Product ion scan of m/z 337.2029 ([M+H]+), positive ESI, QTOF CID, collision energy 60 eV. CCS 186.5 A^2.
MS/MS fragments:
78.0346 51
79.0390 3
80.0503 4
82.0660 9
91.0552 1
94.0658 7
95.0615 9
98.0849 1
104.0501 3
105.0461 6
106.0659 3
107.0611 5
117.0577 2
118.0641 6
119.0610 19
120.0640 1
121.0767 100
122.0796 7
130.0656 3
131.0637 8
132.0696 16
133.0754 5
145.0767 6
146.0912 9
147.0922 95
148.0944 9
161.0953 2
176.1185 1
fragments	147.0922 C9H11N2+, 121.0767 C7H9N2+, 78.0346 C5H4N+
formula	C20H24N4O
groups	amide; tertiary amine; aniline nitrogen; benzene ring; pyridine; piperazine
smiles	O=C(CN1CCN(c2ccccn2)CC1)N1CCCc2ccccc21
name	2-[4-(pyridin-2-yl)piperazin-1-yl]-1-(1,2,3,4-tetrahydroquinolin-1-yl)ethan-1-one
